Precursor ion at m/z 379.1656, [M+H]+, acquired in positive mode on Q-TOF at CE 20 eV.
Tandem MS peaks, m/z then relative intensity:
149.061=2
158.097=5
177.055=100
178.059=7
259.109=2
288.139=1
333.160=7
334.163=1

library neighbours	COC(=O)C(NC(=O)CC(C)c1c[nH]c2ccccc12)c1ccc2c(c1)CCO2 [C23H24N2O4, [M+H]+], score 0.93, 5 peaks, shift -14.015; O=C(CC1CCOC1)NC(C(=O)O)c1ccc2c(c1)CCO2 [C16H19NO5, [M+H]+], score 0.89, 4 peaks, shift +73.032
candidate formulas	C22H22N2O4 (+1.0 ppm), C21H27ClO4 (-3.9 ppm), C12H20F6N6O (-5.2 ppm), C20H19FN6O (-5.6 ppm); 103 CHNOPSFCl formulas within 10 ppm
formula	C22H22N2O4
fragments	333.160 C21H21N2O2+, 177.055 C10H9O3+, 158.097 C11H12N+
smiles	CCc1cccc2c(CC(=O)NC(C(=O)O)c3ccc4c(c3)CCO4)c[nH]c12
name	2-(2,3-dihydro-1-benzofuran-5-yl)-2-[2-(7-ethyl-1H-indol-3-yl)acetamido]acetic acid
